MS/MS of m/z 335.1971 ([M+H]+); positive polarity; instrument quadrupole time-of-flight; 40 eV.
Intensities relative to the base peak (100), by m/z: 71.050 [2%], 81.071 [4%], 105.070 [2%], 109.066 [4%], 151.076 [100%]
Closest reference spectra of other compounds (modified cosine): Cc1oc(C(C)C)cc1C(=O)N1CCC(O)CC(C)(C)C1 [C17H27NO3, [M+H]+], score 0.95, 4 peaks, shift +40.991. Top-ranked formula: C18H26N2O4. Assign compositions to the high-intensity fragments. 151.076 C9H11O2+; 109.066 C7H9O+; 81.071 C6H9+. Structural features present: amide, piperazine, furan. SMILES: Cc1oc(C(C)C)cc1C(=O)N1CCN(C(=O)C2CCCO2)CC1.
